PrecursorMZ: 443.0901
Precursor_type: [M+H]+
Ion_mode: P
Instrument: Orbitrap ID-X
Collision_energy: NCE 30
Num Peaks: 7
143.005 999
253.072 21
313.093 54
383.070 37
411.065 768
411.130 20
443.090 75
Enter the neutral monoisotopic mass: 442.0844
Elemental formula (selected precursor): C21H17ClFN4O4+
Q: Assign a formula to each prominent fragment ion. 411.065 C20H13ClFN4O3+, 383.070 C19H13ClFN4O2+, 313.093 C15H13N4O4+, 143.005 C7H5ClF+
Note: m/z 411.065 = C20H13ClFN4O3+
What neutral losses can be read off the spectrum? CH4O (methanol) to 411.065
Which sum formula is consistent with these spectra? C21H16ClFN4O4
Degree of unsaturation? 15
Key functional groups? ester; methoxy; benzene ring; aryl fluoride; aryl chloride
Proposed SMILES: c1(C)c(C(=O)OC)cccc1-n1ccn2c(=O)n(Cc3c(F)cccc3Cl)nc2c1=O
